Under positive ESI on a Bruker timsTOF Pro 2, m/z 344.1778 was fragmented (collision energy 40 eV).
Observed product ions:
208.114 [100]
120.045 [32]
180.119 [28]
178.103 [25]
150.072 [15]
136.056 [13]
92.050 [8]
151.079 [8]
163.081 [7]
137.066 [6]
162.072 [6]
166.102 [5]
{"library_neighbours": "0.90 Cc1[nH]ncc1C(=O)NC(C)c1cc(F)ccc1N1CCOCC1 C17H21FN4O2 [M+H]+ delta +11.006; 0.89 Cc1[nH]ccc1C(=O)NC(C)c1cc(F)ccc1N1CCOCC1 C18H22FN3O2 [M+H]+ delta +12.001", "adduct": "[M+H]+", "neutral_mass": "343.1696", "candidate_formulas": "C21H26ClNO (+0.7 ppm), C19H22FN3O2 (+2.7 ppm), C12H30N3O4PS (+3.1 ppm); 44 CHNOPSFCl formulas within 10 ppm", "formula": "C19H22FN3O2", "fragments": "208.114 C12H15FNO+; 180.119 C11H15FN+; 178.103 C11H13FN+; 151.079 C9H10FN+; 150.072 C9H9FN+; 136.056 C8H7FN+; 120.045 C7H6NO+; 92.050 C6H6N+", "groups": "amide; aniline nitrogen; benzene ring; pyridine; morpholine; aryl fluoride", "smiles": "Cc1cncc(C(=O)NC(C)c2cc(F)ccc2N2CCOCC2)c1"}
